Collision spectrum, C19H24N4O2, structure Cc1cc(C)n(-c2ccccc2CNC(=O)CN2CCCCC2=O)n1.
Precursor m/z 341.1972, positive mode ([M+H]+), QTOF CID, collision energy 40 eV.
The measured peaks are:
'84.081': 46, '112.076': 100, '140.071': 16, '147.092': 8, '163.123': 7, '175.123': 12, '185.108': 34
